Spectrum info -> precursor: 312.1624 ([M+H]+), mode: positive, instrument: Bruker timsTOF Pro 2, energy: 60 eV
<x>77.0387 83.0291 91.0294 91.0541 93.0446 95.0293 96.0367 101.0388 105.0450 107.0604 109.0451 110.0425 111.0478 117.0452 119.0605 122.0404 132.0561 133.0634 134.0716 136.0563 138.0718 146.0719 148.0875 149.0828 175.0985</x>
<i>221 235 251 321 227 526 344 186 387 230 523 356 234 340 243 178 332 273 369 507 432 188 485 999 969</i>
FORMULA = C17H18FN5
SMILES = Cc1nnc(N2CCN(c3ccc(F)cc3)CC2)c(C#N)c1C
NAME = 3-[4-(4-fluorophenyl)piperazin-1-yl]-5,6-dimethylpyridazine-4-carbonitrile
